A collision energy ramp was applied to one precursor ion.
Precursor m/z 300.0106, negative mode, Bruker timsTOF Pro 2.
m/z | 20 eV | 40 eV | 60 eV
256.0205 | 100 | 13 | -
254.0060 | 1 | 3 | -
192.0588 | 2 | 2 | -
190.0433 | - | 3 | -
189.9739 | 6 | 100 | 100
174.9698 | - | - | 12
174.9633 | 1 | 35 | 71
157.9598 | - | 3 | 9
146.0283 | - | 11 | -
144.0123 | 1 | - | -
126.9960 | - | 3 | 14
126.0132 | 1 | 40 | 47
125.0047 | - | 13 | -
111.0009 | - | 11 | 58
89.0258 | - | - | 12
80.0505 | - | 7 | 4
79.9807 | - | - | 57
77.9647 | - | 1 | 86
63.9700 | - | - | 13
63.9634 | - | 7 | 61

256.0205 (C11H11ClNO2S-) dominates at low energy and 189.9739 (C6H5ClNO2S-) at high energy.
Q: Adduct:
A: [M-H]-
Q: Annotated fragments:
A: 256.0205 C11H11ClNO2S-; 189.9739 C6H5ClNO2S-; 174.9633 C6H4ClO2S-; 146.0283 C5H8NO2S-; 126.9960 C6H4ClO-; 111.0009 C6H4Cl-; 79.9807 H2NO2S-; 77.9647 NO2S-
Q: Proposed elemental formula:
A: C12H12ClNO4S
Q: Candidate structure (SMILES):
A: O=C(O)c1ccc(Cl)cc1S(=O)(=O)NC1C=CCC1
